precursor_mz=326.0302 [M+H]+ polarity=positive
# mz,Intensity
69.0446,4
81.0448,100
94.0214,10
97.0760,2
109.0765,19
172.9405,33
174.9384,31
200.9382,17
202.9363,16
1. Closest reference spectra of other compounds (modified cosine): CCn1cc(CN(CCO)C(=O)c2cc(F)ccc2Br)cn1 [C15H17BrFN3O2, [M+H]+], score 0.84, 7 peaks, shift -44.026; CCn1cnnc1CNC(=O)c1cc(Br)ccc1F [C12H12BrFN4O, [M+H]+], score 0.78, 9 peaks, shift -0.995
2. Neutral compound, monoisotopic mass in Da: 325.0226
3. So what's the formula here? C13H13BrFN3O
4. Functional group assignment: amide; benzene ring; pyrazole; aryl fluoride; aryl bromide
5. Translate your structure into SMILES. C(=O)(NCc1cnn(CC)c1)c1cc(F)cc(Br)c1
6. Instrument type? Bruker timsTOF Pro 2
7. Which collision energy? 60 eV
8. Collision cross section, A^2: 172.9
